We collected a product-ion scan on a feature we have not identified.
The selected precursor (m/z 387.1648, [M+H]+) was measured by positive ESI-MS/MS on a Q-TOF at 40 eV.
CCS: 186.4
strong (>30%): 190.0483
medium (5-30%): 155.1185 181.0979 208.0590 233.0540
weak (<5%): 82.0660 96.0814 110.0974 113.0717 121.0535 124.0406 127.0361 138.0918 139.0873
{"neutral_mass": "386.1566", "precursor_ion": "C17H22F3N4O3+", "fragments": "233.0540 C9H8F3N2O2+; 190.0483 C8H7F3NO+; 155.1185 C8H15N2O+", "formula": "C17H21F3N4O3", "groups": "lactam, urea, pyridine, piperidine, trifluoromethyl", "smiles": "O=C1CC2(CCN(C(=O)NCc3cccc(OCC(F)(F)F)n3)CC2)CN1", "name": "3-oxo-N-{[6-(2,2,2-trifluoroethoxy)pyridin-2-yl]methyl}-2,8-diazaspiro[4.5]decane-8-carboxamide"}
